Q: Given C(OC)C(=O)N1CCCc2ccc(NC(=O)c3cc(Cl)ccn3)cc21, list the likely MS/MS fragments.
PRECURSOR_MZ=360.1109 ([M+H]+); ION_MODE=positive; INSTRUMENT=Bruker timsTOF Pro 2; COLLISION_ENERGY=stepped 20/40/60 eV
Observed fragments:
Tall [>30%] at m/z 300.0909 [C16H15ClN3O+]	187.0871 [C11H11N2O+]	111.9955 [C5H3ClN+]	360.1117 [C18H19ClN3O3+].
Medium [5-30%] at m/z 144.0809 [C10H10N+]	310.0750 [C17H13ClN3O+]	328.0858 [C17H15ClN3O2+]	114.0113 [C5H5ClN+].
Ion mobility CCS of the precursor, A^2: 186.9
